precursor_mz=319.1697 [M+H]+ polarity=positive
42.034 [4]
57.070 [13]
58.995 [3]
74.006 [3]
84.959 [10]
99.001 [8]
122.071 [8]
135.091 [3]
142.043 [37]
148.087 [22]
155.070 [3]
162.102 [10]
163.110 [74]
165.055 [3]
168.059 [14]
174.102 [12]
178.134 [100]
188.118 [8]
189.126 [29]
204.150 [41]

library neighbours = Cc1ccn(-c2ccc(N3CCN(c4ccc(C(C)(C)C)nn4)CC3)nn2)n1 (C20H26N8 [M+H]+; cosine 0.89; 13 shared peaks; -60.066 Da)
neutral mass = 318.1627
formula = C15H22N6S
precursor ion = C15H23N6S+
fragments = 204.150 C12H18N3+, 189.126 C11H15N3+, 178.134 C10H16N3+, 163.110 C9H13N3+, 142.043 C5H8N3S+
smiles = Cc1nnc(N2CCN(c3ccc(C(C)(C)C)nn3)CC2)s1
instrument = Orbitrap ID-X
collision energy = NCE 60%
